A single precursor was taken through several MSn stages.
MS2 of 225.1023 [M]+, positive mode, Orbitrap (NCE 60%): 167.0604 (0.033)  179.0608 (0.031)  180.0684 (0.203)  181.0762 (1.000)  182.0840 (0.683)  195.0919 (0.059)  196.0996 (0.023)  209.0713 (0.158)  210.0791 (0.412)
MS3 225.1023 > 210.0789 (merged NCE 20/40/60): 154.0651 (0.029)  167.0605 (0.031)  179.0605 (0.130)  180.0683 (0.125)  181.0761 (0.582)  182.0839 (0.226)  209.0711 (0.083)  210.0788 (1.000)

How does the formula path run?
C14H13N2O+ -(CH3)-> C13H10N2O+
- So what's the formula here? C14H13N2O+
- What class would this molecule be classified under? Diazanaphthalenes / Benzodiazines
- Structure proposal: COc1cccc2c1nc1ccccc1[n+]2C
- What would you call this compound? 1-methoxy-5-methylphenazin-5-ium
